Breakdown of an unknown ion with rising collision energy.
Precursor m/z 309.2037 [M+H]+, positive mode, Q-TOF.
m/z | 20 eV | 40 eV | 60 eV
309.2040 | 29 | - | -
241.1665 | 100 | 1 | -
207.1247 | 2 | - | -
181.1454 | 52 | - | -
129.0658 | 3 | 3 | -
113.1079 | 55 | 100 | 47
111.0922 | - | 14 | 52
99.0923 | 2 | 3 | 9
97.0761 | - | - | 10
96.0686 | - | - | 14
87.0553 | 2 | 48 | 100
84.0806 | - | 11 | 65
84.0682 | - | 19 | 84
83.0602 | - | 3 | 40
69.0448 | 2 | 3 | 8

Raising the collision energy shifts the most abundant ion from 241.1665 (C11H21N4O2+) to 87.0553 (C3H7N2O+).
fragments: 241.1665 C11H21N4O2+; 181.1454 C9H17N4+; 113.1079 C6H13N2+; 111.0922 C6H11N2+; 97.0761 C5H9N2+; 96.0686 C5H8N2+; 87.0553 C3H7N2O+; 84.0806 C5H10N+
formula: C14H24N6O2
smiles: O=C(C)NCCNC(=O)N1CCN(CC)C(c2ncc[nH]2)C1
name: N-(2-{[4-ethyl-3-(1H-imidazol-2-yl)piperazine-1-carbonyl]amino}ethyl)acetamide
